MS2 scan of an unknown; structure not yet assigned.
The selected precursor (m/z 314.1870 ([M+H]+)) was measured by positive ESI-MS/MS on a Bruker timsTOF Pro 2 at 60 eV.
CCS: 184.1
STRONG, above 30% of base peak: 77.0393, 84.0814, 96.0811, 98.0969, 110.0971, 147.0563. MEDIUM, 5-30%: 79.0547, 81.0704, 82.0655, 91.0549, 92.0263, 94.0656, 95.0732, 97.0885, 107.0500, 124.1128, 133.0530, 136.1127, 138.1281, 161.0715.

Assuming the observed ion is [M+H]+, M is 314.1870 - 1.0073 = 313.1797 Da.
25 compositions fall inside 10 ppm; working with C18H23N3O2 (+2.2 ppm; RDBE 9).
Peak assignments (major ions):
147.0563 C8H7N2O+, loss of C10H17NO
110.0971 C7H12N+, loss of C11H12N2O2
98.0969 C6H12N+, loss of C12H12N2O2
96.0811 C6H10N+, loss of C12H14N2O2
84.0814 C5H10N+, loss of C13H14N2O2; tetrahydropyridinium (piperidine type)
82.0655 C5H8N+, loss of C13H16N2O2
77.0393 C6H5+, loss of C12H19N3O2; phenyl
Substructures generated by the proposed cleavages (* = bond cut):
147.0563 *c1ccc(-c2noc(*)n2)cc1
84.0814 *C1CC(C)CN1*
82.0655 *C1CC(C)CN1*
77.0393 *c1ccc(*)cc1
These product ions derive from COc1ccc(-c2noc(C3CCC4CC(C)CN4C3)n2)cc1, molecular formula C18H23N3O2.
